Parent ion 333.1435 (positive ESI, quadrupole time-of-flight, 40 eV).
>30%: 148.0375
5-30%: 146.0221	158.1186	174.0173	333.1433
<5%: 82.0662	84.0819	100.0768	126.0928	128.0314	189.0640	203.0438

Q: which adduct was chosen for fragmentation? [M+H]+. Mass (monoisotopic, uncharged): 332.1348. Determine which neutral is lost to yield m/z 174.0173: C8H17NO2. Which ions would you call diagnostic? 100.0768 = methylene-morpholinium. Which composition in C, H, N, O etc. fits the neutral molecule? C15H19F3N2O3. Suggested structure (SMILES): COCC1CN(C(=O)c2ccncc2C(F)(F)F)CC(C)(C)O1.
